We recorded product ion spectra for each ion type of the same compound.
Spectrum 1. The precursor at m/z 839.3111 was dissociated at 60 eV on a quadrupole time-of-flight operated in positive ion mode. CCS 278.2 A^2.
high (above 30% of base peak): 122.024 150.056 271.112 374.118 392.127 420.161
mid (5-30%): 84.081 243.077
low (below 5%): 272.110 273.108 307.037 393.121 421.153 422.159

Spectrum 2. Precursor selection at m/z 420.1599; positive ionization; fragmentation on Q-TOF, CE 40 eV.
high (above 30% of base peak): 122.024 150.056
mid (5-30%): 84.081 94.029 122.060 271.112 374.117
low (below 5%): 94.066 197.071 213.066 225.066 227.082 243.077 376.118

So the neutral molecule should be 419.1519 from 839.3111 as [2M+H]+; 419.1526 from 420.1599 as [M+H]+.
formula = C20H25N3O5S
fragments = from the [M+H]+ precursor, 374.117 C18H20N3O4S+; 150.056 C8H8NO2+; 122.024 C6H4NO2+; 94.029 C5H4NO+; 84.081 C5H10N+
name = 2-ethoxy-N-[4-methoxy-3-(piperidine-1-sulfonyl)phenyl]pyridine-3-carboxamide
smiles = CCOc1ncccc1C(=O)Nc1ccc(OC)c(S(=O)(=O)N2CCCCC2)c1
